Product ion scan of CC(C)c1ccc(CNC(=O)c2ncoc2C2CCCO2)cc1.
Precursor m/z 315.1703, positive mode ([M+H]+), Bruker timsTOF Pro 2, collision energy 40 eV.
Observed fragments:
| 91.0546 | 12 | <C7H7+>
| 93.0701 | 3 | <C7H9+>
| 105.0701 | 57 | <C8H9+>
| 115.0550 | 2 | <C9H7+>
| 117.0703 | 7 | <C9H9+>
| 118.0783 | 9 | <C9H10+>
| 131.0860 | 6 | <C10H11+>
| 133.1016 | 100 | <C10H13+>
CCS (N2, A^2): 181.0
